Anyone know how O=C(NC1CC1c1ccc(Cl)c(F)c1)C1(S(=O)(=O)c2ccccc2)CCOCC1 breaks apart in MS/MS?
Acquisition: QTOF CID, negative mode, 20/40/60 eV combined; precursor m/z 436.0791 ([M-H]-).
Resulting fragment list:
- intense (over 30%): 141.002 [C6H5O2S-] 225.059 [C11H13O3S-] 260.065 [C15H12ClFN-]
- moderate (5 to 30%): 149.028 [C5H9O3S-] 167.007 [C9H5ClF-] 372.118
- faint (up to 5%): 77.040 [C6H5-] 92.051 [C6H6N-] 128.991 [C6H3ClF-] 210.012 [C10H6ClFNO-] 224.088 436.079 [C21H20ClFNO4S-]
CCS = 197.4
